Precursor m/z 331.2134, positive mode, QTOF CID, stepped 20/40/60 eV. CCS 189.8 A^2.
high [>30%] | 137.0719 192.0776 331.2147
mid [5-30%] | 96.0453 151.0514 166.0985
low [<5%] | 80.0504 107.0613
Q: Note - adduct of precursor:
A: [M+H-H2O]+
Q: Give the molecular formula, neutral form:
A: C18H28N4O3
Q: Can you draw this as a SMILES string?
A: CCOC(=O)c1cnc(NC2CC(N3CCOCC3)C2(C)C)nc1C
